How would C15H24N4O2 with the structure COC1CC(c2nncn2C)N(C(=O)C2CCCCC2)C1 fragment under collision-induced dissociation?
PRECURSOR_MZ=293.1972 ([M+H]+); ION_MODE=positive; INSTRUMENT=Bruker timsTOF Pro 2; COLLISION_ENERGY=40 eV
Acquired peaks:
peak_mz | Relative intensity
:-: | :-:
84.057 | 100
100.077 | 59
83.087 | 21
68.051 | 10
Collision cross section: 172.9
